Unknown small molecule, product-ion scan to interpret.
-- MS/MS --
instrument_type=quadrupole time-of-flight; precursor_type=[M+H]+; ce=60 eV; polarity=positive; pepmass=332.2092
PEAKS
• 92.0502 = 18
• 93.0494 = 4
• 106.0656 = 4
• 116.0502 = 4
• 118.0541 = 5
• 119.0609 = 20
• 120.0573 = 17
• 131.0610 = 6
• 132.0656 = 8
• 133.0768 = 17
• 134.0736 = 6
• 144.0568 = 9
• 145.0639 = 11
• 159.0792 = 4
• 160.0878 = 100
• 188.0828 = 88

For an [M+H]+ ion, the uncharged species has mass 332.2092 - 1.0073 = 331.2019 Da.
Candidates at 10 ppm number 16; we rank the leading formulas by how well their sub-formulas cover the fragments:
C17H25N5O2 +3.3 ppm, 97%
C22H25N3 -8.8 ppm, 60%
C12H26ClN9 +5.9 ppm, 36%
C14H26F5N3 -8.3 ppm, 32%
m/z 188.0828 fits C17H25N5O2 (as C10H10N3O+) and rules out C22H25N3.
Assigned: C17H25N5O2; ppm error +3.3; rings + double bonds 8.
Sub-formulas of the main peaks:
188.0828 C10H10N3O+, loss of C7H16N2O
160.0878 C9H10N3+, loss of C8H16N2O2
144.0568 C8H6N3+, loss of C9H20N2O2
133.0768 C8H9N2+, loss of C9H17N3O2
131.0610 C8H7N2+, loss of C9H19N3O2
119.0609 C7H7N2+, loss of C10H19N3O2
118.0541 C7H6N2+, loss of C10H20N3O2
92.0502 C6H6N+, loss of C11H20N4O2
Fragment-to-structure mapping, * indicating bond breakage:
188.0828 *C(=O)c1cc2c(C)nn(C)c2nc1C
160.0878 *c1cc2c(C)nn(C)c2nc1C
Correct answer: c1c(C(=O)NCC(C)N2CCOCC2)c(C)nc2c1c(C)nn2C with formula C17H25N5O2
